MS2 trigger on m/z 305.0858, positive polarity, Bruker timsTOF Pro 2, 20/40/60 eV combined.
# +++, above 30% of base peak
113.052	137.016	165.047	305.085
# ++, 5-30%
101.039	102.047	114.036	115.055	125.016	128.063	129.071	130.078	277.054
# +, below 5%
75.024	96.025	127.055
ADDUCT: [M+H]+
FRAGMENTS: 277.054 C14H11ClFN2O+, 128.063 C10H8+, 113.052 C5H6FN2+
NEUTRAL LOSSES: C2H4 (ethylene) to 277.054
FORMULA: C16H14ClFN2O
GROUPS: amide, benzene ring, pyridine, aryl fluoride, aryl chloride
SMILES: O=C(Nc1ccncc1F)C1(c2ccc(Cl)cc2)CCC1
